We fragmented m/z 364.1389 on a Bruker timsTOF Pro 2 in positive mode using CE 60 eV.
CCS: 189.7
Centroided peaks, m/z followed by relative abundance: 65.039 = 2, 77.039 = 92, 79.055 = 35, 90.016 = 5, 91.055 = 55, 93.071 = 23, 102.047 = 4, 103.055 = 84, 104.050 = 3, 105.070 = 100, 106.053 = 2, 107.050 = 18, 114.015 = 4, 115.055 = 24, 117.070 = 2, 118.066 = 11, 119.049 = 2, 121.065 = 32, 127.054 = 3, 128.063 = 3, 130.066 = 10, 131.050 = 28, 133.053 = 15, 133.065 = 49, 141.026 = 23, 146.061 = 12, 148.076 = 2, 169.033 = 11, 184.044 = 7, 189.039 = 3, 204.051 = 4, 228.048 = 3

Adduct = [M+H]+
Formula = C17H16F3N5O
Smiles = CCOc1cccc(C2CC2Nc2ccc3nnc(C(F)(F)F)n3n2)c1
